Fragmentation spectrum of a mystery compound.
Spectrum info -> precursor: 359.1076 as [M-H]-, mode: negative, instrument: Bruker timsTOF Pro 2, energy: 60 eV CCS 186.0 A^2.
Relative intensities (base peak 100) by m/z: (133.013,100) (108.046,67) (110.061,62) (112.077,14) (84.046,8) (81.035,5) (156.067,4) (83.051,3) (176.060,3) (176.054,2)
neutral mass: 360.1144
formula: C18H20N2O4S
smiles: CC(NC(=O)C1CCCN(CC(=O)O)C1=O)c1cc2ccccc2s1
